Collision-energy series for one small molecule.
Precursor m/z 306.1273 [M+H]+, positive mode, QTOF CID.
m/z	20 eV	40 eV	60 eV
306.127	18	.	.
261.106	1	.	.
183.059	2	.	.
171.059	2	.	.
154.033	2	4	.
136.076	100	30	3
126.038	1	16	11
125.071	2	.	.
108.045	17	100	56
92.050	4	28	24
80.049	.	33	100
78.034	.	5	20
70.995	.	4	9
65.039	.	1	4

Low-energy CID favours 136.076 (C8H10NO+), whereas high-energy CID favours 80.049 (C5H6N+).
fragments	136.076 C8H10NO+; 126.038 C6H8NS+; 108.045 C6H6NO+; 92.050 C6H6N+; 80.049 C5H6N+; 78.034 C5H4N+
formula	C15H19N3O2S
smiles	CCOc1ncccc1CNC(=O)Cc1csc(CC)n1
